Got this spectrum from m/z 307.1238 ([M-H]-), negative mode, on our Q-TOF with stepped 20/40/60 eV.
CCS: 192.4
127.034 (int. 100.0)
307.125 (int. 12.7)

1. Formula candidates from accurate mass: C15H26Cl2O2 (+0.3 ppm), C14H20N4O2S (+1.2 ppm), C12H25N2O3PS (-4.1 ppm), C16H21ClN2O2 (+6.2 ppm), C11H24N4O2S2 (-9.7 ppm); 35 CHNOPSFCl formulas within 10 ppm
2. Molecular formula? C14H20N4O2S
3. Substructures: lactam, urea, thiazole
4. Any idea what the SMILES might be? Cc1nc(NC(=O)NCC2CC(=O)N(C3CC3)C2)sc1C
